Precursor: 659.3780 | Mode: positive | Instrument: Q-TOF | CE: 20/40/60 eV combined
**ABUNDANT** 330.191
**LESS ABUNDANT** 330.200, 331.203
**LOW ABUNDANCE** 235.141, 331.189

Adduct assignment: [2M+H]+
Neutral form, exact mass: 329.1852
Anyone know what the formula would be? C17H23N5O2
